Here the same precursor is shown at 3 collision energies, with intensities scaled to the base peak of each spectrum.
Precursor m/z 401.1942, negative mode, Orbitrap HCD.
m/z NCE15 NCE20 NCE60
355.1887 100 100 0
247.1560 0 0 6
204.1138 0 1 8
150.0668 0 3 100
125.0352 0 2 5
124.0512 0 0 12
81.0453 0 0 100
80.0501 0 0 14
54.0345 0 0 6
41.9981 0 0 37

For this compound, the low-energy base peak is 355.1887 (C18H23N6O2-) and the high-energy base peak is 150.0668 (C7H8N3O-).
{"adduct": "[M+HCOO]-", "fragments": "355.1887 C18H23N6O2-, 150.0668 C7H8N3O-, 124.0512 C5H6N3O-, 81.0453 C4H5N2-, 41.9981 CNO-", "formula": "C18H24N6O2", "smiles": "Cc1cn[nH]c1C(=O)N1CCN(C(=O)c2[nH]ncc2C)C2CCCCC21"}
